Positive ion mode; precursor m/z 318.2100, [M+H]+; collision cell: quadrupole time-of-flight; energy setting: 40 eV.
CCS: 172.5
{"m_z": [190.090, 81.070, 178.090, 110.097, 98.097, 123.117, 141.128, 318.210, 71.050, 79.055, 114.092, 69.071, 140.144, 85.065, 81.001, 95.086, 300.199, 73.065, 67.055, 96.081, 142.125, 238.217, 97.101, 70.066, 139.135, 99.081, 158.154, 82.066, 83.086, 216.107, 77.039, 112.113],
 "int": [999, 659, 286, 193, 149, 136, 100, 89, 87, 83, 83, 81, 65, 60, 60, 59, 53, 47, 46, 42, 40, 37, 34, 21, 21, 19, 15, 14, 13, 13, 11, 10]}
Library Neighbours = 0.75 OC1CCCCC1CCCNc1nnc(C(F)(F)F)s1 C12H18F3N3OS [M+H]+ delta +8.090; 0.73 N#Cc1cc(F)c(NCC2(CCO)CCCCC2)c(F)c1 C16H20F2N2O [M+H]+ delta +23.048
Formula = C16H31NO3S
Precursor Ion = C16H32NO3S+
Smiles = CC(C)C1OCCCC1CNC1CCCCC1S(C)(=O)=O
Name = 2-methanesulfonyl-N-{[2-(propan-2-yl)oxan-3-yl]methyl}cyclohexan-1-amine
